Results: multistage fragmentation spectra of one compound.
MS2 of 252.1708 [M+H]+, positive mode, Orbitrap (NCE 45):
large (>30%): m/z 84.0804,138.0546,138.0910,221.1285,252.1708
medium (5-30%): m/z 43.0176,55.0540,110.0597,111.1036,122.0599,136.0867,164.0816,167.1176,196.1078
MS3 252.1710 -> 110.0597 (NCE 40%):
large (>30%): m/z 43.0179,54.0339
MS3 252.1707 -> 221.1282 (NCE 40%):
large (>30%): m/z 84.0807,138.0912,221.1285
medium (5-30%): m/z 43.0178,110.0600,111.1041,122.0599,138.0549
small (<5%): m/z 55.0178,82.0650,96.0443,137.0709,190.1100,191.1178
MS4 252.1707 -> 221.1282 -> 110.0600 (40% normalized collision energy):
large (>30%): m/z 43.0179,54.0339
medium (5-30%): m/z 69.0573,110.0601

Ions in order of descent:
C13H22N3O2+ -(C7H14N2O)-> C6H8NO+
C13H22N3O2+ -(CH5N)-> C12H17N2O2+ -(C6H9NO)-> C6H8NO+
Q: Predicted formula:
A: C13H21N3O2
Q: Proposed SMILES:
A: c1(C)cc(CCC(=O)N2CCCC2CNC)no1
